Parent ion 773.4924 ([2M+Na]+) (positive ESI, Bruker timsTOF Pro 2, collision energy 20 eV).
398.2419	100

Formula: C21H33N3O3
Fragments: 398.2419 C21H33N3NaO3+
